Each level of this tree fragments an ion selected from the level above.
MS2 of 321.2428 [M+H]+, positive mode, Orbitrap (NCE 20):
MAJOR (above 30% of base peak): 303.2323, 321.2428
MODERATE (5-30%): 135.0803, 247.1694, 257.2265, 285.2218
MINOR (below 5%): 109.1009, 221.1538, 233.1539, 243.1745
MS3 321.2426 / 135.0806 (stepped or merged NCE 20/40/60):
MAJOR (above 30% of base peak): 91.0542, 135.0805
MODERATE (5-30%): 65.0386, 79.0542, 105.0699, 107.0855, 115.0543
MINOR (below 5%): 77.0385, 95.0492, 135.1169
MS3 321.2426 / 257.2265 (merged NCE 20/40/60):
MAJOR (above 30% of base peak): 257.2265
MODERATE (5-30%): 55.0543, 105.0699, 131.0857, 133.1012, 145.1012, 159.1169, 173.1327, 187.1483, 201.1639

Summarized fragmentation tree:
C20H33O3+, minus C11H22O2 gives C9H11O+
C20H33O3+, minus CH4O3 gives C19H29+
FORMULA	C20H32O3
CLASS	Lipids and lipid-like molecules > Prenol lipids > Diterpenoids
SMILES	CC1=CC(=O)CC2C1(C)CCC(C)C2(C)CCC(C)CC(=O)O
NAME	DITERPENE DERIV 329
